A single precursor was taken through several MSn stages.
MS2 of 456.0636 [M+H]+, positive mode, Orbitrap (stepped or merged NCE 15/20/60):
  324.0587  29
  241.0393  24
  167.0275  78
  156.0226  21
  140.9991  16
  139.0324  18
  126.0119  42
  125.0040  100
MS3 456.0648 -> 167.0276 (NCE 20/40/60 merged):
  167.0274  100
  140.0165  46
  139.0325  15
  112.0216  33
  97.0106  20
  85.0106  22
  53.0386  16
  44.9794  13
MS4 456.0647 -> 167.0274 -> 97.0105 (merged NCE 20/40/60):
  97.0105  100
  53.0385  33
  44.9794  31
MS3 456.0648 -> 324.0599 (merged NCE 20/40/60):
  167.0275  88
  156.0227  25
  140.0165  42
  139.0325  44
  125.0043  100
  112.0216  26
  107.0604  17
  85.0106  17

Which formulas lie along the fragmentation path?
C16H18N5O7S2+ -(C9H11N3O6S)-> C7H7N2OS+ -(C2H2N2O)-> C5H5S+
formula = C16H17N5O7S2
smiles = CON=C(C(=O)NC1C(=O)N2C(C(=O)O)=C(COC(C)=O)CSC12)c1csc(N)n1
name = cefotaxime
reported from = Melodinus khasianus, Melodinus cochinchinensis
